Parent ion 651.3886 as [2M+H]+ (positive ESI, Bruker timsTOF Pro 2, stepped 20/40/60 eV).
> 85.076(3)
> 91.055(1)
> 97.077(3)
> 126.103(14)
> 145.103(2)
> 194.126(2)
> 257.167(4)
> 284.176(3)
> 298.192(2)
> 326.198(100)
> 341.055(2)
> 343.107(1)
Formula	C18H23N5O
Fragments	326.198 C18H24N5O+, 85.076 C4H9N2+
Name	1-[(3R,4S)-3-amino-4-(1H-1,2,3-triazol-1-yl)pyrrolidin-1-yl]-2-(3-phenylcyclobutyl)ethan-1-one
Smiles	NC1CN(C(=O)CC2CC(c3ccccc3)C2)CC1n1ccnn1
